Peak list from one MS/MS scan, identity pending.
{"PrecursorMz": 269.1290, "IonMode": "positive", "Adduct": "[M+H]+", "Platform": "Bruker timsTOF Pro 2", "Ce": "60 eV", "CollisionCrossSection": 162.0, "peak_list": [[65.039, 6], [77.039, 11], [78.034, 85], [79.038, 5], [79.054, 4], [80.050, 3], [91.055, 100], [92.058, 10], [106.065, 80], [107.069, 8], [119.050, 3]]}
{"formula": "C16H16N2O2", "name": "N-[1-(pyridin-2-yl)ethyl]-2,3-dihydro-1-benzofuran-2-carboxamide", "smiles": "CC(NC(=O)C1Cc2ccccc2O1)c1ccccn1"}
